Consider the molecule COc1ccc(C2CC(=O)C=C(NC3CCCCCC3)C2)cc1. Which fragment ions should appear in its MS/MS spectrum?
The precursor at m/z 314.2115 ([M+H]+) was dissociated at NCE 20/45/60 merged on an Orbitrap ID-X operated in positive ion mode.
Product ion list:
>30%: 204.1495,218.1177,314.2120. 5-30%: 55.0539,84.0440,110.0597,158.0723,161.0596,183.0803,201.0909. <5%: 82.0648,108.0441,159.0802,173.0960.
